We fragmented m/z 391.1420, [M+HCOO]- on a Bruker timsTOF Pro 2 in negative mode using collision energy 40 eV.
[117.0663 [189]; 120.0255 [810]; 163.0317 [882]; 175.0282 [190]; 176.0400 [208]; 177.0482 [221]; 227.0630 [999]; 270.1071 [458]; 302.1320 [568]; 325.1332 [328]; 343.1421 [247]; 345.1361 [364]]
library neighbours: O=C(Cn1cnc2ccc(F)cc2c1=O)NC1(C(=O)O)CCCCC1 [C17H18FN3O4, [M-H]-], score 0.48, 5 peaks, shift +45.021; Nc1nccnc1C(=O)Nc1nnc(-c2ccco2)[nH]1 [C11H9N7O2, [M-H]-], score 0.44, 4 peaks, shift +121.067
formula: C17H19FN4O3
smiles: COCCN1C(=O)NC2CN(C(=O)c3ccc(F)c(C#N)c3)CCC21
